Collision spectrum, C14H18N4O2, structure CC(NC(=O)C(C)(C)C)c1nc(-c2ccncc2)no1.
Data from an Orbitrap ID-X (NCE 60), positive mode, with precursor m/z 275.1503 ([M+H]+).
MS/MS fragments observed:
m/e, abundance
42.0337, 0.036
57.0697, 0.279
105.0445, 1.000
121.0394, 0.221
148.0504, 0.086
